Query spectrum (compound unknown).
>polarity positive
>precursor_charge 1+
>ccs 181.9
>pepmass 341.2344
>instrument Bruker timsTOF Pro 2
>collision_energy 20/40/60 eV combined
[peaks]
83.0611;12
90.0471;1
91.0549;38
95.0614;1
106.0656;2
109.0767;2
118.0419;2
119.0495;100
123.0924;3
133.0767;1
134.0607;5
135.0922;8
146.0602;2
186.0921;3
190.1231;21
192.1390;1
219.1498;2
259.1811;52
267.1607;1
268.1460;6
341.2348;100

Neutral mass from [M+H]+: 341.2344 - 1.0073 = 340.2271 Da.
10 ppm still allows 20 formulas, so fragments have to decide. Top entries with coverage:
C17H29FN4O2 -1.0 ppm, 78%
C20H28N4O +2.4 ppm, 100%
C18H33N2O2P -2.5 ppm, 78%
Best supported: C20H28N4O, mass error +2.4 ppm, RDBE 9.
Diagnostic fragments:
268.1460 C16H18N3O+, loss of C4H11N
259.1811 C16H23N2O+, loss of C4H6N2
190.1231 C12H16NO+, loss of C8H13N3
135.0922 C8H11N2+, loss of C12H18N2O
119.0495 C8H7O+, loss of C12H22N4
91.0549 C7H7+, loss of C13H22N4O; benzyl/tropylium
83.0611 C4H7N2+, loss of C16H22N2O
Assigned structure c1ccc(CN2CCCC2c2ccnn2C)cc1C(=O)NCC(C)C; molecular formula C20H28N4O.
